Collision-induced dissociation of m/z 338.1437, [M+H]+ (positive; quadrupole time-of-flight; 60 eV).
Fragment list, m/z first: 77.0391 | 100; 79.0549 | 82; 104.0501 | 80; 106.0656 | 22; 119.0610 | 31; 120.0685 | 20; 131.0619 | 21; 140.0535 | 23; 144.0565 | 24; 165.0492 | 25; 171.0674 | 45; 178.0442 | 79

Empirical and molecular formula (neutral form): C18H19N5S
Propose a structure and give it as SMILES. c1ccc(-c2nnc(Sc3ncnc4c3CCCC4)n2CC)cc1
Structure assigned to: 4-[(4-ethyl-5-phenyl-4H-1,2,4-triazol-3-yl)sulfanyl]-5,6,7,8-tetrahydroquinazoline
